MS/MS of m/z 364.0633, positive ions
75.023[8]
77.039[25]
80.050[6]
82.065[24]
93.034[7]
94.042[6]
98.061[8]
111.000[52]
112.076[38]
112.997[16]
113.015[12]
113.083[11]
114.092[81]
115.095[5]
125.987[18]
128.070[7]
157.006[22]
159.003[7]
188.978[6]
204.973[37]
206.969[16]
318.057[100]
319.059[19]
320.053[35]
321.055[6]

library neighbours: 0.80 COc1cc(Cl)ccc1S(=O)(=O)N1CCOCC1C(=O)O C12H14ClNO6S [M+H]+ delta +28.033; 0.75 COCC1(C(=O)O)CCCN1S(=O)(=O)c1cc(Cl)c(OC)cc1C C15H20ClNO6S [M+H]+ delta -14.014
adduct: [M+H]+
neutral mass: 363.0543
candidate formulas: C13H19ClN3O3PS (-3.6 ppm), C10H14ClF4N5OS (+4.5 ppm), C14H18ClNO6S (+4.6 ppm); 128 CHNOPSFCl formulas within 10 ppm
formula: C14H18ClNO6S
fragments: 318.057 C13H17ClNO4S+, 114.092 C6H12NO+, 111.000 C6H4Cl+
smiles: COCC1(C(=O)O)CCCN1S(=O)(=O)c1ccc(Cl)cc1OC
instrument: Bruker timsTOF Pro 2
collision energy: stepped 20/40/60 eV
ccs: 169.3
